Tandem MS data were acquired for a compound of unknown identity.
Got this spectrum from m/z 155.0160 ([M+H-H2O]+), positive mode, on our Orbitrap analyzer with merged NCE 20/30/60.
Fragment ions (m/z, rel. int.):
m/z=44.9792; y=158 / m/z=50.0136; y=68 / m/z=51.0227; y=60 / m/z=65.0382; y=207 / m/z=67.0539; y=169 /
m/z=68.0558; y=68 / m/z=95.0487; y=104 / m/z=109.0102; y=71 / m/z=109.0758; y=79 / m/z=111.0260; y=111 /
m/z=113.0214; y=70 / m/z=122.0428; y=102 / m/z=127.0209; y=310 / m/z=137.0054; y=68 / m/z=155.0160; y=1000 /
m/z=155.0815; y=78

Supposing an [M+H-H2O]+ ion, M works out to 155.0160 + 17.0033 = 172.0193 Da.
3 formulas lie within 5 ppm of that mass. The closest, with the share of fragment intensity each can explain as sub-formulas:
C7H8O3S -0.7 ppm, 77%
C5H2F2N4O -2.2 ppm, 0%
A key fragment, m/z 127.0209, matches C6H7OS+ derived from C7H8O3S and has no counterpart in C5H2F2N4O.
Formula C7H8O3S matches the most product ion signal (-0.7 ppm, 4 rings plus double bonds).
Explaining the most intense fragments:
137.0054 C7H5OS+, loss of water (H2O)
127.0209 C6H7OS+, loss of carbon monoxide (CO)
111.0260 C6H7S+, loss of carbon dioxide (CO2)
109.0102 C6H5S+, loss of formic acid (or H2O + CO) (CH2O2)
Annotated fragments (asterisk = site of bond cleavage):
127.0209 *c1ccc(COC)s1
Final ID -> COCc1ccc(C(=O)O)s1 | C7H8O3S
